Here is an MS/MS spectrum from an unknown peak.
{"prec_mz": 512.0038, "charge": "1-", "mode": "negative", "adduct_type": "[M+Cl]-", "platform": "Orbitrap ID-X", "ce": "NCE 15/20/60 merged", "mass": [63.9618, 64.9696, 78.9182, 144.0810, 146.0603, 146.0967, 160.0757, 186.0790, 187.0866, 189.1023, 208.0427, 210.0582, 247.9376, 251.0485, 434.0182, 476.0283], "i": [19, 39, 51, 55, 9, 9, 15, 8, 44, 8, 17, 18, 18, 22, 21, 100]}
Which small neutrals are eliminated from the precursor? ClH (hydrogen chloride) to 476.0283
Based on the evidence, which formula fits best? C20H20BrN3O4S
Which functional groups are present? amide; sulfonamide; benzene ring; aryl bromide
In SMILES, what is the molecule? CC(=O)Nc1onc(C)c1-c1ccc(C)c(S(=O)(=O)NCc2ccc(Br)cc2)c1
Name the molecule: N-[4-(3-{[(4-BROMOPHENYL)METHYL]SULFAMOYL}-4-METHYLPHENYL)-3-METHYL-1,2-OXAZOL-5-YL]ACETAMIDE
